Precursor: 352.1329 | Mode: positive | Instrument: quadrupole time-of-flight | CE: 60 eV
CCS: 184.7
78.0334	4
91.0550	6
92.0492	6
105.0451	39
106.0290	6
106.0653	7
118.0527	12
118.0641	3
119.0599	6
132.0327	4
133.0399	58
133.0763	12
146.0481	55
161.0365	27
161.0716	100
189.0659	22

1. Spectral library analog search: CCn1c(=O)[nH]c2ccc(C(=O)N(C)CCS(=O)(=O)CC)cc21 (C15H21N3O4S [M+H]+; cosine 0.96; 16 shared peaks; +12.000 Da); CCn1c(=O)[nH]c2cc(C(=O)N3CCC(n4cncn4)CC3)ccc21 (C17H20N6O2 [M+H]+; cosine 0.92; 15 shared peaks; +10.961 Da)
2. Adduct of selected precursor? [M+H]+
3. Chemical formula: C16H21N3O4S
4. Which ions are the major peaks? 189.0659 C10H9N2O2+, 161.0716 C9H9N2O+, 146.0481 C8H6N2O+, 133.0399 C7H5N2O+, 105.0451 C6H5N2+
5. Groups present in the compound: amide, sulfone, benzene ring, imidazole
6. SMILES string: CCn1c(=O)[nH]c2ccc(C(=O)N3CC(C)S(=O)(=O)C(C)C3)cc21
